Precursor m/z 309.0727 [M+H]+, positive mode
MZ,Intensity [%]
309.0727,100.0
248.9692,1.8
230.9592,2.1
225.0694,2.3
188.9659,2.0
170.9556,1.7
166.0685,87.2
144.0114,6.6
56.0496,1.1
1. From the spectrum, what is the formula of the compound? C14H16N2O2S2
2. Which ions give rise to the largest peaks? 166.0685 C9H12NS+; 144.0114 C5H6NO2S+
3. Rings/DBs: 8
4. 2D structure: c1cncc(S(=O)(=O)N2CCC(c3ccsc3)CC2)c1
5. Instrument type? Orbitrap ID-X
6. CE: NCE 20
